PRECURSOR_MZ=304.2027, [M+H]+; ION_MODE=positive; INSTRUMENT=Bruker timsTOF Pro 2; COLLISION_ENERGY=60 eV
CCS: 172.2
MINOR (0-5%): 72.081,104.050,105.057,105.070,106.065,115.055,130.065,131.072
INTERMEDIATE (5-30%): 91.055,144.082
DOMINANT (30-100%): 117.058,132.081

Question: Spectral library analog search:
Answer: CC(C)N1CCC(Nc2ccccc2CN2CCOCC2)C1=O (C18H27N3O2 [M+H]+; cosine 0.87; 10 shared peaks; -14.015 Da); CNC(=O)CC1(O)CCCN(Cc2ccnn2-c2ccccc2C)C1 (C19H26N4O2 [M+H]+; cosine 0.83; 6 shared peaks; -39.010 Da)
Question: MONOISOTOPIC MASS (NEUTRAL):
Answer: 303.1947
Question: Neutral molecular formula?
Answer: C17H25N3O2
Question: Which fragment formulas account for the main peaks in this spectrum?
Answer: 144.082 C10H10N+; 132.081 C9H10N+; 130.065 C9H8N+; 117.058 C8H7N+; 115.055 C9H7+; 106.065 C7H8N+; 91.055 C7H7+; 72.081 C4H10N+
Question: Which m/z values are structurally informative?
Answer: 91.055 = benzyl/tropylium
Question: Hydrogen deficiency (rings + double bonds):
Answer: 7
Question: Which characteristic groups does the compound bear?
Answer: amide, lactam, aniline nitrogen, benzene ring
Question: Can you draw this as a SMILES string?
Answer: CC(C)N1CCC(Nc2ccccc2CC(=O)N(C)C)C1=O
